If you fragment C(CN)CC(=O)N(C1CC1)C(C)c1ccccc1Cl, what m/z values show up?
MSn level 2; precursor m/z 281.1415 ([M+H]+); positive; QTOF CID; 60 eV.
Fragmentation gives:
mz 69.034 intensity 27 C4H5O+
mz 77.039 intensity 619 C6H5+
mz 78.047 intensity 26 C6H6+
mz 84.044 intensity 27 C4H6NO+
mz 86.060 intensity 27 C4H8NO+
mz 102.047 intensity 58 C8H6+
mz 103.055 intensity 999 C8H7+
mz 126.092 intensity 59 C7H12NO+
mz 139.031 intensity 114 C8H8Cl+
